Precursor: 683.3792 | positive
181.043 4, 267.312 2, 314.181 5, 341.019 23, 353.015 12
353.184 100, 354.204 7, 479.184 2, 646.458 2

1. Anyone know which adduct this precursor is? [2M+Na]+
2. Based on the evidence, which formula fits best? C19H26N2O3
3. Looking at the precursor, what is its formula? C38H52N4NaO6+
4. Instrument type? Bruker timsTOF Pro 2
5. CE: 40 eV
6. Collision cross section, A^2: 248.9
